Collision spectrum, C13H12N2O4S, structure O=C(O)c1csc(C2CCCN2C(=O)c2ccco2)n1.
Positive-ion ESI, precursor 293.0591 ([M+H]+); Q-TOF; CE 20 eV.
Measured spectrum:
95.013:29[C5H3O2+] 111.986:3[C4H2NOS+] 164.017:30[C8H6NOS+] 164.071:100[C9H10NO2+] 181.044:7[C8H9N2OS+] 182.028:63[C8H8NO2S+] 207.023:15[C9H7N2O2S+] 225.034:30[C9H9N2O3S+] 247.055:8[C12H11N2O2S+] 275.049:62[C13H11N2O3S+] 293.060:61[C13H13N2O4S+]
CCS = 160.4
